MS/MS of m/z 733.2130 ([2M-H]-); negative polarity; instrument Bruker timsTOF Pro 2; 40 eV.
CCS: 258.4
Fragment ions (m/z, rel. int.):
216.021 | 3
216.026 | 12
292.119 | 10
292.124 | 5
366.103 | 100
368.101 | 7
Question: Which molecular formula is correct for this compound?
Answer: C18H17N5O2S
Question: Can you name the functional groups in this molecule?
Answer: amide, thioether, benzene ring
Question: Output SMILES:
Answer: CC(=O)Nc1ccc(NC(=O)CSc2nnc(-c3ccccc3)[nH]2)cc1
